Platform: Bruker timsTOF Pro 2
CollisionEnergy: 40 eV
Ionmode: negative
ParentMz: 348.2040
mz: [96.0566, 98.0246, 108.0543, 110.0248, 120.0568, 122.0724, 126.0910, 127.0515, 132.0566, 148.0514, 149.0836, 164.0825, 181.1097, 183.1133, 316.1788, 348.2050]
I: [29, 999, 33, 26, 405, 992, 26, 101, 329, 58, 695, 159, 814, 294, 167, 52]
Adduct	[M-H]-
Fragments	316.1788 C16H22N5O2-; 183.1133 C9H15N2O2-; 181.1097 C8H13N4O-; 149.0836 C7H9N4-; 132.0566 C7H6N3-; 122.0724 C6H8N3-; 120.0568 C6H6N3-; 98.0246 C4H4NO2-
Formula	C17H27N5O3
Groups	amide; lactam; methoxy; pyrrolidine
Smiles	C1C(C(=O)N2CC(OC)CC2c2nc(C)n[nH]2)CC(=O)N1C(C)(C)C
